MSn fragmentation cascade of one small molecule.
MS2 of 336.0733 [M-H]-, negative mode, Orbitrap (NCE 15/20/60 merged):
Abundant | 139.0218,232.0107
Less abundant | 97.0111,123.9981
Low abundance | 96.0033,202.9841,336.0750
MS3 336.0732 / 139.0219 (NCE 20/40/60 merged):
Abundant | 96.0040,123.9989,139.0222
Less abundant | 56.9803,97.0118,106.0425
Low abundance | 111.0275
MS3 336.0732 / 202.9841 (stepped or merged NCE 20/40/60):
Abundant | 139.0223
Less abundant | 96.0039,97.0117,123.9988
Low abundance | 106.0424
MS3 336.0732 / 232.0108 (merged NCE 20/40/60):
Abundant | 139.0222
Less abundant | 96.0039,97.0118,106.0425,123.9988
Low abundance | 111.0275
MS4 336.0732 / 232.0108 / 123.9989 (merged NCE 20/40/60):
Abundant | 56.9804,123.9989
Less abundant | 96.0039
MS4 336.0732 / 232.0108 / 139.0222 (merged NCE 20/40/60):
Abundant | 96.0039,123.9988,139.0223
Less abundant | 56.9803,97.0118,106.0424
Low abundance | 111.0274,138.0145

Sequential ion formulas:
C16H18NO3S2-, minus C9H11NO2S gives C7H7OS-
C16H18NO3S2-, minus C9H11N gives C7H7O3S2-
C16H18NO3S2-, minus C8H8 gives C8H10NO3S2-, minus C2H6NO2S gives C6H4OS-
C16H18NO3S2-, minus C8H8 gives C8H10NO3S2-, minus CH3NO2S gives C7H7OS-
Question: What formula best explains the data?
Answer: C16H19NO3S2
Question: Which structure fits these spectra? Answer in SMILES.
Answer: c1(C(C)=O)ccc(CCNS(=O)(=O)CCc2ccccc2)s1
